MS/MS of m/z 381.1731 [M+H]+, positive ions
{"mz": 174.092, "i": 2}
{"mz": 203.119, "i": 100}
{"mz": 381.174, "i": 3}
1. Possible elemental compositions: C21H21FN4O2 (+2.5 ppm), C22H30Cl2O (-4.1 ppm), C14H18F2N10O (+6.6 ppm), C11H25N8O5P (-7.2 ppm), C11H25FN10S2 (-8.1 ppm); 94 CHNOPSFCl formulas within 10 ppm
2. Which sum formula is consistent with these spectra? C21H21FN4O2
3. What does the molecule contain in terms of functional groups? amide, tertiary amine, benzene ring, aryl fluoride
4. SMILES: CC(=O)Nc1cccc2c1CCN(Cc1nc(-c3ccc(F)c(C)c3)no1)C2
5. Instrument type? Bruker timsTOF Pro 2
6. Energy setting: 20 eV
7. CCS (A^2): 198.2
